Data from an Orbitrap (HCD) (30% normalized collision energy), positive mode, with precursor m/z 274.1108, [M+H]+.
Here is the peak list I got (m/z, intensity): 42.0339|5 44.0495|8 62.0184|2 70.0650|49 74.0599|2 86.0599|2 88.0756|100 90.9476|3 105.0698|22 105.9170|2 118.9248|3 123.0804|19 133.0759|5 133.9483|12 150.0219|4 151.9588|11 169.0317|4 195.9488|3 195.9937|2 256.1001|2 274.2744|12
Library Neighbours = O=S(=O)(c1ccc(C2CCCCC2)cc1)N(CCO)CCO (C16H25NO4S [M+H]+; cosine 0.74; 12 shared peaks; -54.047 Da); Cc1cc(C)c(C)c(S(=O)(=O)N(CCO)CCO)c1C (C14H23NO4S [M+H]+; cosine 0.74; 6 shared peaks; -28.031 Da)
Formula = C12H19NO4S
Smiles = Cc1ccc(S(=O)(=O)N(CCO)CCO)c(C)c1
